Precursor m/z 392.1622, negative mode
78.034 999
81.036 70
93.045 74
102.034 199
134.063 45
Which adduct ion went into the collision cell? [M+HCOO]-
MONOISOTOPIC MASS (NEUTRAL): 347.1634
What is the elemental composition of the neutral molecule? C21H21N3O2
If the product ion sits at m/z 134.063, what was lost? C14H14N2O3
From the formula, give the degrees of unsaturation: 13
Notes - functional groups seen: urea; benzene ring; pyridine; furan
Structure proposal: O=C(NC1CCCc2occc21)NC(c1ccccc1)c1ccncc1
Instrument: Bruker timsTOF Pro 2
CE: 60 eV
Collision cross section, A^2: 198.8
